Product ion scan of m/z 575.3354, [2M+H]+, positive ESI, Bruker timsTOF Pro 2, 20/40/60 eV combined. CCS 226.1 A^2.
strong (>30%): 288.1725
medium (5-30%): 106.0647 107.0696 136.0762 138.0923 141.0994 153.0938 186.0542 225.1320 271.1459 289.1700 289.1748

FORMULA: C16H21N3O2
PRECURSOR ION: C32H43N6O4+
FRAGMENTS: 288.1725 C16H22N3O2+, 271.1459 C16H19N2O2+, 138.0923 C8H12NO+, 136.0762 C8H10NO+, 106.0647 C7H8N+
RDBE: 8
SMILES: CC1CC1N1CC(NC(=O)C(N)c2ccccc2)CC1=O
